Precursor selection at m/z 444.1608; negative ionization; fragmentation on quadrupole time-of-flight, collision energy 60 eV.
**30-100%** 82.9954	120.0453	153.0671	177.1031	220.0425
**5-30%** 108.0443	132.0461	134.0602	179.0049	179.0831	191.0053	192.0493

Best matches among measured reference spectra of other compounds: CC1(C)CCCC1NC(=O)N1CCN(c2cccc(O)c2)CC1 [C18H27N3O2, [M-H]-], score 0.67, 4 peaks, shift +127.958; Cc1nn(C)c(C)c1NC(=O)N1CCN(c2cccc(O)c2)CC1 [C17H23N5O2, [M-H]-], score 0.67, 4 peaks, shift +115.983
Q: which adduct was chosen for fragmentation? [M+HCOO]-
Candidate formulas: C14H25N9OS2 (+0.6 ppm), C12H27FN7O3PS (+2.1 ppm), C21H25N3O3S (+2.3 ppm), C20H28Cl2FN3 (-4.6 ppm); 107 CHNOPSFCl formulas within 10 ppm
What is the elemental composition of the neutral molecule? C21H25N3O3S
Can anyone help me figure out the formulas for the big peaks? 177.1031 C10H13N2O-, 120.0453 C7H6NO-, 82.9954 C4H3S-
To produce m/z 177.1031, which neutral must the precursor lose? C12H13NO4S
Proposed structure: O=C(C1CCCCN1C(=O)c1cccs1)N1CCN(c2cccc(O)c2)CC1
